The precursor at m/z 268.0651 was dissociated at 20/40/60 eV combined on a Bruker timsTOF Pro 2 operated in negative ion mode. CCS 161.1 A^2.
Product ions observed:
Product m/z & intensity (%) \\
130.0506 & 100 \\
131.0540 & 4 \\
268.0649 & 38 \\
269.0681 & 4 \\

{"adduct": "[M-H]-", "formula": "C12H15NO4S", "smiles": "O=C(O)C1CN(C(=O)CCc2cccs2)CCO1"}
